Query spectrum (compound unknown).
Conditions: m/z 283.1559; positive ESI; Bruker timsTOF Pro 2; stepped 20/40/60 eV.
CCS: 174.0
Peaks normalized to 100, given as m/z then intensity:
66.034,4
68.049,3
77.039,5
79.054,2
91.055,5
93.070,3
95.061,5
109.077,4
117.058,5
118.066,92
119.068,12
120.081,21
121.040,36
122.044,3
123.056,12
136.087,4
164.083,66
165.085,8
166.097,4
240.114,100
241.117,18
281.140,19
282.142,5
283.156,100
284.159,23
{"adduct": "[M+H]+", "neutral_mass": "282.1481", "formula": "C16H18N4O", "rdbe": "10", "groups": "amide; tertiary amine; benzene ring; pyrazole", "smiles": "CN1CCc2[nH]nc(C(=O)N3Cc4ccccc4C3)c2C1", "name": "2-{5-methyl-1H,4H,5H,6H,7H-pyrazolo[4,3-c]pyridine-3-carbonyl}-2,3-dihydro-1H-isoindole"}
